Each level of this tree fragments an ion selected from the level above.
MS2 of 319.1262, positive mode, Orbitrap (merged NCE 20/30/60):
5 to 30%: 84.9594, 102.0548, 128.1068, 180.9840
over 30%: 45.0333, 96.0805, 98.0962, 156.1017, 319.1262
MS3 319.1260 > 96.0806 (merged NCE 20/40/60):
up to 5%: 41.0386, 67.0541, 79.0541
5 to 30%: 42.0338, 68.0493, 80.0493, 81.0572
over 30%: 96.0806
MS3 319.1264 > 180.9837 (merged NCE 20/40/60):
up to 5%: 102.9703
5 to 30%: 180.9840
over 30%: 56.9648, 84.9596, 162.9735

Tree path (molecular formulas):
C14H18F3N2O3+ -(C8H8F3NO3)-> C6H10N+
1. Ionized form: [M+H]+
2. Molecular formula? C14H17F3N2O3
3. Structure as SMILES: COCC(=O)N1CCC(COc2cccc(C(F)(F)F)n2)C1
